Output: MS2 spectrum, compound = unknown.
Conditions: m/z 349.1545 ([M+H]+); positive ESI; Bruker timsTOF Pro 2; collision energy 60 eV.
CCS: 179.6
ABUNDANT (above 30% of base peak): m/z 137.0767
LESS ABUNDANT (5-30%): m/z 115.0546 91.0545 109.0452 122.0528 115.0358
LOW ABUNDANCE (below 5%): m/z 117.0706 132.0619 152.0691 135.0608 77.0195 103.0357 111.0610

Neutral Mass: 348.1461
Precursor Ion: C16H21F4N2O2+
Fragments: 137.0767 C6H11F2O+; 115.0546 C9H7+; 91.0545 C7H7+
Diagnostic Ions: 109.0452 = fluorobenzyl; 91.0545 = benzyl/tropylium
Formula: C16H20F4N2O2
Rdbe: 6
Groups: alcohol; urea; benzene ring; piperidine; trifluoromethyl; aryl fluoride
Smiles: Cc1cc(CNC(=O)N2CCC(O)(C(F)(F)F)CC2)cc(C)c1F
